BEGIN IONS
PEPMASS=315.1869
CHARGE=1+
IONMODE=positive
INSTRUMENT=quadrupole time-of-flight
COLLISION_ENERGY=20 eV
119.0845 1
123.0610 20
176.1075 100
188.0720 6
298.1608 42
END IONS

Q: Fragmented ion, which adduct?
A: [M+H]+
Q: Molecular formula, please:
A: C19H23FN2O
Q: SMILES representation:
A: CC(c1ccc(F)cc1)N(C)C(=O)CCC(N)c1ccccc1
